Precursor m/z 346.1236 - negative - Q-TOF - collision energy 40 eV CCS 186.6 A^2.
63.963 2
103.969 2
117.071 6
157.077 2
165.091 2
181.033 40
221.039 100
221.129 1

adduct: [M-H]-
formula: C17H21N3O3S
fragments: 181.033 C9H9O2S-, 117.071 C9H9-
smiles: O=S(=O)(Nc1nnc(CC2CCCC2)o1)c1ccc2c(c1)CCC2
